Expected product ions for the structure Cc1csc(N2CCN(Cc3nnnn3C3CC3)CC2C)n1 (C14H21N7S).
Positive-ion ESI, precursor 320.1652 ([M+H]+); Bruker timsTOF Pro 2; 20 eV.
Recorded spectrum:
strong (>30%): 210.107
medium (5-30%): 96.081 212.103 320.166
weak (<5%): 115.033 141.049 155.064
Ion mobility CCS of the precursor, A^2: 171.6
